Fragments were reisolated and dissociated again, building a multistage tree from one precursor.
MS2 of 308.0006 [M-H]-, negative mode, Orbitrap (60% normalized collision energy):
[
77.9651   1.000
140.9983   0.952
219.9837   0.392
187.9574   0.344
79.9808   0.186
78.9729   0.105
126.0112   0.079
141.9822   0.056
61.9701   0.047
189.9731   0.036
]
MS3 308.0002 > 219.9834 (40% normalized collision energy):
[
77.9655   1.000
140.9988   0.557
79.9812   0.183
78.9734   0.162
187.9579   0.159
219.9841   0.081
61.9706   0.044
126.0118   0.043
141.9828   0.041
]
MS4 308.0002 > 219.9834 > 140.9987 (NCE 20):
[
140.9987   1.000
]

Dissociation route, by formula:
C10H11ClNO6S- -(C3H4O3)-> C7H7ClNO3S-
Q: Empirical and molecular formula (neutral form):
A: C10H12ClNO6S
Q: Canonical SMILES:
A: COc1cc(Cl)ccc1S(=O)(=O)NCC(O)C(=O)O
